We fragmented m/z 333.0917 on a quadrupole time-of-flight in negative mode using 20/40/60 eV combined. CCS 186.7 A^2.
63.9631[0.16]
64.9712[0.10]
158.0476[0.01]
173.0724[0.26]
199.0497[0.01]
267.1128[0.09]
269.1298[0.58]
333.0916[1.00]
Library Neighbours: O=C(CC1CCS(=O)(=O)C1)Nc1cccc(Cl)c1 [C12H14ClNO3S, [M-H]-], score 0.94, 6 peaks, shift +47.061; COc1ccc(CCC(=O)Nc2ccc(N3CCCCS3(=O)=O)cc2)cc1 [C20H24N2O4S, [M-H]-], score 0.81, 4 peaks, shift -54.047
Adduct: [M-H]-
Formula: C16H18N2O4S
Fragments: 269.1298 C16H17N2O2-; 173.0724 C10H9N2O-; 63.9631 O2S-
Groups: amide; sulfone; benzene ring
Smiles: O=C(CC1CCS(=O)(=O)C1)Nc1ccc2nc(C3CC3)oc2c1
